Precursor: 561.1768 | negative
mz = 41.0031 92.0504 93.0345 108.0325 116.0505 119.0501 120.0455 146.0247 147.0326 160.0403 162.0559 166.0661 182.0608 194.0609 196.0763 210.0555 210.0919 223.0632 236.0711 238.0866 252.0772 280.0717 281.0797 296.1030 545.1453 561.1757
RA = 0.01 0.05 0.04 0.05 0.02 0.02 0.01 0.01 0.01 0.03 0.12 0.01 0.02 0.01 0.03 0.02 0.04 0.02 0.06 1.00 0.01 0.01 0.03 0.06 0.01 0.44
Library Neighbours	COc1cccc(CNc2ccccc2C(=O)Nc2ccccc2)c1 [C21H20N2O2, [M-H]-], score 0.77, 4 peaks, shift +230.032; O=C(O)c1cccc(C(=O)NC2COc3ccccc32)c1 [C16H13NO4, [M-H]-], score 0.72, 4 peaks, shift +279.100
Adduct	[M-H]-
Neutral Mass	562.1852
Candidate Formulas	C32H26N4O6 (-2.1 ppm), C25H31F4N2O6P (-2.7 ppm), C21H35F4N4O3PS2 (+2.9 ppm), C26H31ClF4N2O5 (-3.0 ppm), C29H35FO6S2 (-3.3 ppm); 323 CHNOPSFCl formulas within 5 ppm
Formula	C32H26N4O6
Fragments	238.0866 C15H12NO2-, 236.0711 C15H10NO2-, 162.0559 C9H8NO2-
Groups	amide; ketone; methoxy; benzene ring; pyridine
Smiles	c12c(cc(C(=O)Nc3ccc(Oc4ccnc5cc(OC)c(OC)cc45)cn3)c(=O)n1-c1ccccc1)C(=O)CCC2
Instrument	Orbitrap ID-X, MSn scans merged into one pseudo-MS2
Collision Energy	NCE 20/40/45/60 merged
